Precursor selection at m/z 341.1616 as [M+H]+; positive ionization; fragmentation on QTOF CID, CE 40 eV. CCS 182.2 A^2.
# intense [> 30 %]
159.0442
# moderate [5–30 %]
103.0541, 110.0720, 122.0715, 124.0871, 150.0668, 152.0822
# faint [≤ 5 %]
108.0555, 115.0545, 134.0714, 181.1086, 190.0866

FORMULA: C18H20N4O3
SMILES: Cc1c(C(=O)N(C)CC2OCCC2c2ncn[nH]2)oc2ccccc12
